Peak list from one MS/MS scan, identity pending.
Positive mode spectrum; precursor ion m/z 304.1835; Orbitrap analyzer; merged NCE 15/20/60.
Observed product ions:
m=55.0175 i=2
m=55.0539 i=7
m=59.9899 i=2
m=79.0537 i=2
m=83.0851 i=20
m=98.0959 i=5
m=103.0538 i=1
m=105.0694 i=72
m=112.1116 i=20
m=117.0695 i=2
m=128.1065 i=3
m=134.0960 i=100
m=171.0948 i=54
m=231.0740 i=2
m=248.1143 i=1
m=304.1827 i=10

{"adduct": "[M+H]+", "formula": "C17H25N3S", "smiles": "c1(CCN2CNC(=S)N(C3CCCCC3)C2)ccccc1", "name": "1-cyclohexyl-5-(2-phenylethyl)-1,3,5-triazinane-2-thione"}
